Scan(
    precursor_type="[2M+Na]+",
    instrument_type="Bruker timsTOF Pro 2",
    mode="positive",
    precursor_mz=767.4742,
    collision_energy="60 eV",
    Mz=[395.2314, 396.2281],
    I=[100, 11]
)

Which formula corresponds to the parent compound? C22H32N2O3
